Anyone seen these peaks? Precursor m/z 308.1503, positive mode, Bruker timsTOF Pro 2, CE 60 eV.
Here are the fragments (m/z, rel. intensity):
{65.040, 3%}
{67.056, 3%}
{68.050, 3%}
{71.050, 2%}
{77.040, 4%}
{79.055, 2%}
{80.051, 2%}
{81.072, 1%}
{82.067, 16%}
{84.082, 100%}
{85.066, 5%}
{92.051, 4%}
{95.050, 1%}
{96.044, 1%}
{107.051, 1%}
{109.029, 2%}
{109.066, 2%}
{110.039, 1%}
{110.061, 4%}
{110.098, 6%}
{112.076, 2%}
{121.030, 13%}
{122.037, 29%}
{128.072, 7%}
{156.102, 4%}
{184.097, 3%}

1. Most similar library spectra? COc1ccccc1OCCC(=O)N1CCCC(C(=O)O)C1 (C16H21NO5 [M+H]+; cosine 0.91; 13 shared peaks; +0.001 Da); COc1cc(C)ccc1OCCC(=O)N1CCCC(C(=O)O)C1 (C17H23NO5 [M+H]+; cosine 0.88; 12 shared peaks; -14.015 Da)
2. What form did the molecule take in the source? [M+H]+
3. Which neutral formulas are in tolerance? C16H21NO5 (+3.4 ppm), C14H23F2NO2S (+4.1 ppm), C15H22N3O2P (-6.3 ppm), C9H21F4N5S (-7.7 ppm), C7H20F3N7OS (+9.1 ppm); 23 CHNOPSFCl formulas within 10 ppm
4. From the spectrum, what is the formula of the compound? C16H21NO5
5. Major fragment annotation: 128.072 C6H10NO2+; 122.037 C7H6O2+; 121.030 C7H5O2+; 110.098 C7H12N+; 92.051 C6H6N+; 85.066 C5H9O+; 84.082 C5H10N+; 82.067 C5H8N+
6. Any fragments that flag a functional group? 77.040 = phenyl
7. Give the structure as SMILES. COc1ccccc1OCCC(=O)N1CCC(C)(C(=O)O)C1
8. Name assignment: 1-[3-(2-methoxyphenoxy)propanoyl]-3-methylpyrrolidine-3-carboxylic acid
